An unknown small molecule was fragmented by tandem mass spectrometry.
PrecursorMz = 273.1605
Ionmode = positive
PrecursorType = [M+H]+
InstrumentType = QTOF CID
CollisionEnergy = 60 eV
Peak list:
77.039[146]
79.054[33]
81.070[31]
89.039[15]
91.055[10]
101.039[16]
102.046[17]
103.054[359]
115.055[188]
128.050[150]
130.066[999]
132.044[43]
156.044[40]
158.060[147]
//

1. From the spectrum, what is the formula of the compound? C16H20N2O2
2. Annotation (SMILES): OCC1(NCc2cc3ccccc3nc2O)CCCC1
3. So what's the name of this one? 3-({[1-(hydroxymethyl)cyclopentyl]amino}methyl)quinolin-2-ol
